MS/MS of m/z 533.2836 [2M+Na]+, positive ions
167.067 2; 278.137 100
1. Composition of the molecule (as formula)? C13H21NO4
2. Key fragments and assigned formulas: 278.137 C13H21NNaO4+
3. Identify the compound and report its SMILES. O=C(CC1CCCCO1)NC1CCCC1C(=O)O
4. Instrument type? Bruker timsTOF Pro 2
5. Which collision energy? 60 eV
6. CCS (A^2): 225.8
